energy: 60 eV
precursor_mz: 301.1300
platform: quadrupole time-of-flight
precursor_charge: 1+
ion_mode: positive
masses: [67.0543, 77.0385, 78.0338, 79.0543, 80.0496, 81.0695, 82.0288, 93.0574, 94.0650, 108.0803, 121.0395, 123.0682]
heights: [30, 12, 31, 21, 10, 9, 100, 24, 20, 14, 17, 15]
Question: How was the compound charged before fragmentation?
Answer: [M+H]+
Question: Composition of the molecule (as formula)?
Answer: C15H16N4O3
Question: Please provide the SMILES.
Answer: Cc1cc(C2CCCN2C(=O)c2ccc(C(N)=O)nc2)on1
